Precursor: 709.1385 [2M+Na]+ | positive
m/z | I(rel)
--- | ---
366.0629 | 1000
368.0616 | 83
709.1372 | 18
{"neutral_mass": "343.0739", "formula": "C15H13N5O3S", "fragments": "366.0629 C15H13N5NaO3S+", "rdbe": "12", "instrument": "Bruker timsTOF Pro 2", "collision_energy": "20 eV", "ccs": "276.8"}
